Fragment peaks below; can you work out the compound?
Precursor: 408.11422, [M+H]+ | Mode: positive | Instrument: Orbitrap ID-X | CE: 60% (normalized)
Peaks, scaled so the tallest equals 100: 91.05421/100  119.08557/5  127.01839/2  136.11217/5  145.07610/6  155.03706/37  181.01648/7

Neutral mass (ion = [M+H]+): 408.11422 - 1.0073 = 407.1069 Da.
Mass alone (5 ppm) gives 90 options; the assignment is C19H22ClN3O3S, error -0.2 ppm, RDBE 10.
Candidate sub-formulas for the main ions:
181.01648 C8H6ClN2O+, loss of C11H17NO2S
155.03706 C7H8ClN2+, loss of C12H15NO3S
145.07610 C9H9N2+, loss of C10H14ClNO3S
136.11217 C9H14N+, loss of C10H9ClN2O3S
119.08557 C9H11+, loss of C10H12ClN3O3S
91.05421 C7H7+, loss of C12H16ClN3O3S; benzyl/tropylium
Interpreted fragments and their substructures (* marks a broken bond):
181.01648 *CNC(=O)Nc1ccc(Cl)c(*)c1
136.11217 *NCCCc1ccccc1
119.08557 *CCCc1ccccc1
91.05421 *Cc1ccccc1
Candidate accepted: O=C(NCCCc1ccccc1)Nc1ccc(Cl)c(N2CCCS2(=O)=O)c1, C19H22ClN3O3S.
